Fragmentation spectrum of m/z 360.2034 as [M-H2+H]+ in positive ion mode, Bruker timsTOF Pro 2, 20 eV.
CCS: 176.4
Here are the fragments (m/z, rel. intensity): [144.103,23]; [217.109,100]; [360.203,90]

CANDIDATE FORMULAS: C18H27N5O3 (+1.1 ppm), C12H28N9O2P (+3.9 ppm), C13H27F4N5O2 (+4.7 ppm), C18H27F4N3 (-6.5 ppm), C14H31N7S2 (+9.8 ppm); 25 CHNOPSFCl formulas within 10 ppm
FORMULA: C18H27N5O3
SMILES: Cc1cc(CNC(=O)N2CCCC(C)(C(=O)O)C2)nc(N2CCCC2)n1
